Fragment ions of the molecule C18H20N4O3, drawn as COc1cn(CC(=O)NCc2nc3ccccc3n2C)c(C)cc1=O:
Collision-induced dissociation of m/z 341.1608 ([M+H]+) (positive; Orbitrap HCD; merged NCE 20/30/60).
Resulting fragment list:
INTENSE (> 30 %): 152.0704 [C8H10NO2+]	180.0653 [C9H10NO3+] | MODERATE (5–30 %): 145.0758 [C9H9N2+]	160.0867 [C9H10N3+]	202.0973 [C11H12N3O+]	341.1603 [C18H21N4O3+] | FAINT (≤ 5 %): 122.0598 [C7H8NO+]
